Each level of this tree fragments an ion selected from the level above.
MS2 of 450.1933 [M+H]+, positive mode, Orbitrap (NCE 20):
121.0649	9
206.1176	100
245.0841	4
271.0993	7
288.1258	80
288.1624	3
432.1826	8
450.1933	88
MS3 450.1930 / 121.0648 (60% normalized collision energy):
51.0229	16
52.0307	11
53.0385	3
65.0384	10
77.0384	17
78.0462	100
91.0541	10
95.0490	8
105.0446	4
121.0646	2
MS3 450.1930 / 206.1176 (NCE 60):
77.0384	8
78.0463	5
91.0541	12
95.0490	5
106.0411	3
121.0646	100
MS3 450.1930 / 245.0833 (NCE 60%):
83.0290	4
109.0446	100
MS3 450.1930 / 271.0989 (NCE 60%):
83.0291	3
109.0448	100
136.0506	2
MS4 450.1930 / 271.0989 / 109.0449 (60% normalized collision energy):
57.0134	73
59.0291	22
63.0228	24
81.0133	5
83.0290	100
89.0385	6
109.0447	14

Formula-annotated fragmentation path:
C24H25FN5O3+, minus C16H16FN5O2 gives C8H9O+
C24H25FN5O3+, minus C12H9FN4O gives C12H16NO2+
C24H25FN5O3+, minus C12H15NO2 gives C12H10FN4O+
C24H25FN5O3+, minus C10H13NO2 gives C14H12FN4O+, minus C7H6N4O gives C7H6F+
{"formula": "C24H24FN5O3", "smiles": "COc1ccc(CCC(=O)NCCn2ncc3c(=O)n(Cc4ccccc4F)cnc32)cc1"}
